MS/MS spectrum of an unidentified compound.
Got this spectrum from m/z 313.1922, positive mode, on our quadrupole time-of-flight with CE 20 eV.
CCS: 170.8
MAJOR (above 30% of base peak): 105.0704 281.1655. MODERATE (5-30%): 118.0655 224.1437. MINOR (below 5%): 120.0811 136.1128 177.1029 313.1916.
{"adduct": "[M+H]+", "formula": "C19H24N2O2", "smiles": "COCc1ccccc1CNC(=O)N(C)Cc1ccccc1C"}
